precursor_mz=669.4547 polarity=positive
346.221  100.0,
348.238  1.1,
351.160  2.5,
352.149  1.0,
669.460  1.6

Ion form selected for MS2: [2M+Na]+. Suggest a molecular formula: C16H29N5O2. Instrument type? Bruker timsTOF Pro 2. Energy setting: 20 eV. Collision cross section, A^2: 247.7.
